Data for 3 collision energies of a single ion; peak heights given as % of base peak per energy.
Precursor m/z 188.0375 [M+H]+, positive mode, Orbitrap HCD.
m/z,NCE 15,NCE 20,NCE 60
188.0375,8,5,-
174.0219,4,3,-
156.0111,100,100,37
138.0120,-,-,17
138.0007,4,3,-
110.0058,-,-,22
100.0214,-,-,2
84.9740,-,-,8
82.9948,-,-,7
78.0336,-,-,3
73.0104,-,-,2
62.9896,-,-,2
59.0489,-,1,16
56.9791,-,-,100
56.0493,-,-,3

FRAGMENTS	156.0111 C6H6NO2S+, 110.0058 C5H4NS+, 59.0489 C3H7O+
FORMULA	C7H9NO3S
NAME	2-(1-methoxyethyl)-1,3-thiazole-4-carboxylic acid
SMILES	COC(C)c1nc(C(=O)O)cs1
